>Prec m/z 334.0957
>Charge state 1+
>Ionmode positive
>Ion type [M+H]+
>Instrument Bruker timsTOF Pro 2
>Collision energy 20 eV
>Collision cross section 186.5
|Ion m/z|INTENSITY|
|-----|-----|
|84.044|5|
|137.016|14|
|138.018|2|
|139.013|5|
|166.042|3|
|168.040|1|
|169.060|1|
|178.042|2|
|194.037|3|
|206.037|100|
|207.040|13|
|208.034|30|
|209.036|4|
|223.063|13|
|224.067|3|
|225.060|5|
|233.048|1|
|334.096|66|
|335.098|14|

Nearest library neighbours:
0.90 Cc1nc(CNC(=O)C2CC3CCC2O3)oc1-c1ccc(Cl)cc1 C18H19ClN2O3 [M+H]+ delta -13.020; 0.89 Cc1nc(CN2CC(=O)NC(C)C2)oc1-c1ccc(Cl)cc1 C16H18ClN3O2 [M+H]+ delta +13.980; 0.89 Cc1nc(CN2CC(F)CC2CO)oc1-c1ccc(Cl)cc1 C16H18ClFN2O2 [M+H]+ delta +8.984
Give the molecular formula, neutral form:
C16H16ClN3O3
Identify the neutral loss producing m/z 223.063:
C5H5NO2
Propose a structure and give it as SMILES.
Cc1nc(CNC(=O)C2CCC(=O)N2)oc1-c1ccc(Cl)cc1
